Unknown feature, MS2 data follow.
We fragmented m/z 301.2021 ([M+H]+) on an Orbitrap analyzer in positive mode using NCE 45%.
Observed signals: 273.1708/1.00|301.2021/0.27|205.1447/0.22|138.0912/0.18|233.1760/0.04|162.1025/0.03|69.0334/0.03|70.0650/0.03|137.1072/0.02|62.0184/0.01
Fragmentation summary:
273.1708 C15H21N4O+; 205.1447 C11H17N4+; 138.0912 C8H12NO+
What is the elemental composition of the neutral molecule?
C17H24N4O
Translate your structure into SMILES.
Cc1nc(C2CCC2)cc(N2CCN(C(=O)C3CC3)CC2)n1
